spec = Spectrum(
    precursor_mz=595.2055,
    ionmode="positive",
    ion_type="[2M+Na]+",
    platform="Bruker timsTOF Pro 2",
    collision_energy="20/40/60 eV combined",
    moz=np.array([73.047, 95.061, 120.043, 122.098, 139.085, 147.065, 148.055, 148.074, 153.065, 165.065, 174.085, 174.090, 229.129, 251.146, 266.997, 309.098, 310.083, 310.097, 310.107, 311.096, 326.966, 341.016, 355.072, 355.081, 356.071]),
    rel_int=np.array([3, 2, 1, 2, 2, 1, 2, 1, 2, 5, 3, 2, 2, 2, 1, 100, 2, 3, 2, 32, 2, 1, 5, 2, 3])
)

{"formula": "C13H19ClN2O3", "smiles": "Cc1noc(Cl)c1CCC(=O)NCCC1(O)CCC1"}
